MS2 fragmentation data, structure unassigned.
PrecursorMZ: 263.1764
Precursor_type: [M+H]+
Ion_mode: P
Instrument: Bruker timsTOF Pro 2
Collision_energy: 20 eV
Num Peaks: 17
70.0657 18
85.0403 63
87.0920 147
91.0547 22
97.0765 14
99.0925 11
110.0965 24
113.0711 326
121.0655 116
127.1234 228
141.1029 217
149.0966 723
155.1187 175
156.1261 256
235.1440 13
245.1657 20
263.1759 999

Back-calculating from [M+H]+, 263.1764 - 1.0073 yields a neutral mass of 262.1691 Da.
The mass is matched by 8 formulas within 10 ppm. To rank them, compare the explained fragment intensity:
C15H22N2O2 +3.8 ppm, 100%
C8H19FN8O +9.7 ppm, 93%
C12H23FN2O3 -0.6 ppm, 63%
C12H26N2O2S -9.1 ppm, 62%
C10H23ClN6 +7.1 ppm, 55%
The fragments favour C15H22N2O2 (+3.8 ppm; RDBE 6).
Key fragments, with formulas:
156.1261 C8H16N2O+, loss of C7H7O
155.1187 C8H15N2O+, loss of C7H8O
149.0966 C10H13O+, loss of C5H10N2O
141.1029 C7H13N2O+, loss of C8H10O
127.1234 C7H15N2+, loss of C8H8O2
121.0655 C8H9O+, loss of C7H14N2O
113.0711 C5H9N2O+, loss of C10H14O
87.0920 C4H11N2+, loss of C11H12O2
85.0403 C3H5N2O+, loss of C12H18O
Hence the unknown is c1cc(C)cc(OC(CC)C(=O)N2CCC(N)C2)c1, corresponding to C15H22N2O2.
